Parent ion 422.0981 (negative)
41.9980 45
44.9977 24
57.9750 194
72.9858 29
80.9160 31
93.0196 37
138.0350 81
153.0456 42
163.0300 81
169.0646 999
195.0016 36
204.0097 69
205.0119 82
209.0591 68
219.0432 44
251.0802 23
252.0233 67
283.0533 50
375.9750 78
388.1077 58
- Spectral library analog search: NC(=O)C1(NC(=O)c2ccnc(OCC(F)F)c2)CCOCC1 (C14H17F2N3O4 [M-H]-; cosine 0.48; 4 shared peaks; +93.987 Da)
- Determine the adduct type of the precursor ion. [M-H]-
- Anyone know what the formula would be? C22H18FN3O3S
- Predicted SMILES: Fc1ccc(C(=O)NC(=S)NNC(=O)COc2ccccc2-c2ccccc2)cc1
- Instrument: Orbitrap ID-X
- Which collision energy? stepped or merged NCE 20/30/60
